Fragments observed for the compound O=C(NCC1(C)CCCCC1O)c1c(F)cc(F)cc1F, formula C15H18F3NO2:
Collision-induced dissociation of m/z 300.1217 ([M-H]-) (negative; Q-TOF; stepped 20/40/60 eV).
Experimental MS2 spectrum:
strong (>30%): 111.006 111.082 [C7H11O-] 131.012 [C6H2F3-] 168.103 [C9H14NO2-]
medium (5-30%): 91.000 109.067
weak (<5%): 109.065 [C7H9O-]
CCS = 167.8
